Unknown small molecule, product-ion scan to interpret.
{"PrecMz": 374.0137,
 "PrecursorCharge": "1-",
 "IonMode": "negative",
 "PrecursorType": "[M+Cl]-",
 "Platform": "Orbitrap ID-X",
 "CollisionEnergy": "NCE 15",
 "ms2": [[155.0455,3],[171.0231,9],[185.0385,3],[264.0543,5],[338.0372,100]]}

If [M+Cl]- is correct, the neutral compound is 374.0137 - 34.9694 = 339.0443 Da.
Tolerance 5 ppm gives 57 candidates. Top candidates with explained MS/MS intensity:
C13H14N3O4PS +0.1 ppm, 100%
C14H14ClN3O3S -0.4 ppm, 100%
C12H10FN5O4S +1.6 ppm, 100%
C9H11F2N5O5S -1.8 ppm, 100%
C9H15Cl2N7OS +2.1 ppm, 100%
The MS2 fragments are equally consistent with C14H14ClN3O3S and with C13H14N3O4PS; C14H14ClN3O3S is the formula (-0.4 ppm, RDBE 9).
The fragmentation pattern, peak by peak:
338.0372 C14H13ClN3O3S-, loss of hydrogen chloride (ClH)
185.0385 C7H9N2O2S-, loss of C7H5Cl2NO
171.0231 C6H7N2O2S-, loss of C8H7Cl2NO
Matched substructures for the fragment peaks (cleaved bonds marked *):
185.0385 *CSc1cc(=O)n(C)c(=O)n1C
171.0231 *Sc1cc(=O)n(C)c(=O)n1C
Output: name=N-(4-chlorophenyl)-2-[(1,3-dimethyl-2,6-dioxo-1,2,3,6-tetrahydro-4-pyrimidinyl)sulfanyl]acetamide; formula=C14H14ClN3O3S; smiles=Cn1c(SCC(=O)Nc2ccc(Cl)cc2)cc(=O)n(C)c1=O
